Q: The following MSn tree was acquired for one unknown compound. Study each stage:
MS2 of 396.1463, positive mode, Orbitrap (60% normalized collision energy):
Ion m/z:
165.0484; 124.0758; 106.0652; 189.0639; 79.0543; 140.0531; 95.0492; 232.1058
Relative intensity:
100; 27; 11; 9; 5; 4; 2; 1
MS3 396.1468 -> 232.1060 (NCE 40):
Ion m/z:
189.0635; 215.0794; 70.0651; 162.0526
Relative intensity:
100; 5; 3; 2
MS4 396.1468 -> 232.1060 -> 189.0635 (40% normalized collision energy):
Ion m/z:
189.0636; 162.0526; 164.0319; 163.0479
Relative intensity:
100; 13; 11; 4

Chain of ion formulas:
C18H21F3N5S+ -(C8H8N2S)-> C10H13F3N3+ -(C2H5N)-> C8H8F3N2+
Which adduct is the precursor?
[M+H]+
What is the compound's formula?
C18H20F3N5S
So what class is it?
Diazinanes / Piperazines
Can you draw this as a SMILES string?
Cc1cc(C)nc(NC(=S)N2CCN(c3ccc(C(F)(F)F)cn3)CC2)c1
